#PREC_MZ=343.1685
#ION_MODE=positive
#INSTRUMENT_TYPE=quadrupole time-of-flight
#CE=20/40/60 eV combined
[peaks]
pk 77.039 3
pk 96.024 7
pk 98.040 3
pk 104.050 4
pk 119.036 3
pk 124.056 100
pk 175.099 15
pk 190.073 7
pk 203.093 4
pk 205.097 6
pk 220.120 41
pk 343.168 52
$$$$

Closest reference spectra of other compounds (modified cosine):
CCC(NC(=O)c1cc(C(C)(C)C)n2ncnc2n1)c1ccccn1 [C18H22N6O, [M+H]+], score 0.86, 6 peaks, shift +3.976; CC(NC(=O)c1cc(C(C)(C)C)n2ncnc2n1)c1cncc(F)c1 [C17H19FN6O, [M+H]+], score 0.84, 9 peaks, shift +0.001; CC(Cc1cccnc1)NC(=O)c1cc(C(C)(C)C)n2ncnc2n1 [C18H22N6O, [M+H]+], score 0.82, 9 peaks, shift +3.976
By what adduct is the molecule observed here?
[M+H]+
exact_mass_neutral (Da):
342.1604
Molecular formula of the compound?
C17H19FN6O
Deduce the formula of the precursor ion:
C17H20FN6O+
Exercise: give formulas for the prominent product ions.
220.120 C10H14N5O+; 124.056 C7H7FN+; 96.024 C5H3FN+
Predicted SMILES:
Fc1cccnc1C(C)NC(=O)c1cc(C(C)(C)C)n2ncnc2n1
